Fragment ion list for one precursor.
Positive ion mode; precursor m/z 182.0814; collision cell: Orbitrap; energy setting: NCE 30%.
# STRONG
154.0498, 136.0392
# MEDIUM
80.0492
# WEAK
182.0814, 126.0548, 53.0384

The [M+H]+ assignment implies a neutral mass of 182.0814 - 1.0073 = 181.0741 Da.
Only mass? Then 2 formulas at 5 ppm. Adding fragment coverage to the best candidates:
C9H11NO3 +1.3 ppm, 100%
C7H13F2NS +2.5 ppm, 72%
Checked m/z 136.0392 again - fits C7H6NO2+ under C9H11NO3, nothing fits under C7H13F2NS.
Best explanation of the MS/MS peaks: C9H11NO3 (+1.3 ppm, RDBE 5).
So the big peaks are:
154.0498 C7H8NO3+, loss of ethylene (C2H4)
136.0392 C7H6NO2+, loss of ethanol (C2H6O)
80.0492 C5H6N+, loss of C4H6O3
Fragment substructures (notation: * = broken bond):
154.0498 *Oc1nccc(C)c1C(=O)O
136.0392 *c1nccc(C)c1C(=O)O
Solution: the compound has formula C9H11NO3 and SMILES CCOc1nccc(C)c1C(=O)O.
